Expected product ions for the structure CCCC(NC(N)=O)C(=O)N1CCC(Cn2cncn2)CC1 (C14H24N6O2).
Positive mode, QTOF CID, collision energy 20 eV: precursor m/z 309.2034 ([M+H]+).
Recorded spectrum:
large: m/z 167.1297 [C8H15N4+] 266.1982 [C13H24N5O+]
medium: m/z 72.0814 [C4H10N+] 98.0967 [C6H12N+] 115.0870 [C5H11N2O+] 223.1447 [C12H19N2O2+] 292.1773 [C14H22N5O2+]
small: m/z 143.0820 [C6H11N2O2+]
